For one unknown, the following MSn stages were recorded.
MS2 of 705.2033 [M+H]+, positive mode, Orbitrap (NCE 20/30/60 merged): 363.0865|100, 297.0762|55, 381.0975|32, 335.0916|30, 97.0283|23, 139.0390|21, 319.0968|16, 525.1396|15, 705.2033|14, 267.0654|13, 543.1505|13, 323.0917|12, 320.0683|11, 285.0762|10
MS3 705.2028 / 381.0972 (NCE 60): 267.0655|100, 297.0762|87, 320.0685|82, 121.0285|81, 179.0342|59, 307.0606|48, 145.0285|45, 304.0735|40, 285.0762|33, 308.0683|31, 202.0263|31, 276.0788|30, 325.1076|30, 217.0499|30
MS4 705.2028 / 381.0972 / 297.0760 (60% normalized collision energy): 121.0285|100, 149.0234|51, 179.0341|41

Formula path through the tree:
C33H37O17+, minus C12H20O10 gives C21H17O7+, minus C4H4O2 gives C17H13O5+
Which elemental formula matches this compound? C33H36O17
Annotation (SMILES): COc1c(C2OCC(OC(C)=O)C(OC(C)=O)C2OC(C)=O)c(O)cc2oc(-c3ccc(OC4OC(CO)C(O)C(O)C4O)cc3)cc(=O)c12
